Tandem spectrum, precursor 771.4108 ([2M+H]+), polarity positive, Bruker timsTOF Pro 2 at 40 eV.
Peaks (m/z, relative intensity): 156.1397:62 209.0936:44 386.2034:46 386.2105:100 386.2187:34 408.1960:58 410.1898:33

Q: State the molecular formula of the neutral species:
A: C18H31N3O4S
Q: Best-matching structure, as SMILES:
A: O=C(NC1CCCN(S(=O)(=O)C2CC2)C1)N1CCCC(OC2CCC2)C1
